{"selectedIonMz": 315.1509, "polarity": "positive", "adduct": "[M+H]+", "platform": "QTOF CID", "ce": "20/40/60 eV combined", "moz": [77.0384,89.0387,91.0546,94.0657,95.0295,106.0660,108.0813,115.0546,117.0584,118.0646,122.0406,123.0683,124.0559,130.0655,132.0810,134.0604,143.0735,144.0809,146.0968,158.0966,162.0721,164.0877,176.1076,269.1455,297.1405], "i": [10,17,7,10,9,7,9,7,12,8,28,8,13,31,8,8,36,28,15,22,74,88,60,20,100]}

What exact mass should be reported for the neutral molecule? 314.1431. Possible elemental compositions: C12H25Cl2FN4 (-1.3 ppm), C18H19FN2O2 (+1.8 ppm), C10H23FN4O4S (+3.9 ppm), C11H24FN2O5P (+9.3 ppm); 38 CHNOPSFCl formulas within 10 ppm. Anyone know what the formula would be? C18H19FN2O2. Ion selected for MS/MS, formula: C18H20FN2O2+. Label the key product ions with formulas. 297.1405 C18H18FN2O+; 164.0877 C10H11FN+; 162.0721 C10H9FN+. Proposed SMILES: O=C1C(Nc2cccc(CO)c2)CCCN1c1ccccc1F.
